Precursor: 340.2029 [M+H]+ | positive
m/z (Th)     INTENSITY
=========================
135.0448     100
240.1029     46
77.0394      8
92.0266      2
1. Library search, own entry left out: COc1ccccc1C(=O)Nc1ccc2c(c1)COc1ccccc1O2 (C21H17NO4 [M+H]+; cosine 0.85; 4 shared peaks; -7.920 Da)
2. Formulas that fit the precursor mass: C17H26FN3O3 (-0.6 ppm), C11H27FN7O2P (+2.5 ppm), C20H25N3O2 (+2.8 ppm), C15H25F4N3O (+6.6 ppm), C17H29N3O2S (-7.1 ppm); 29 CHNOPSFCl formulas within 10 ppm
3. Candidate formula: C20H25N3O2
4. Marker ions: 135.0448 = methylenedioxybenzyl or methoxybenzoyl, 77.0394 = phenyl
5. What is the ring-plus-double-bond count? 10
6. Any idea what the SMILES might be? COc1ccccc1C(=O)Nc1ccc(CN2CCN(C)CC2)cc1
7. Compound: 2-methoxy-N-{4-[(4-methylpiperazin-1-yl)methyl]phenyl}benzamide
8. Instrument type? Bruker timsTOF Pro 2
9. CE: stepped 20/40/60 eV
10. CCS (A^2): 192.3
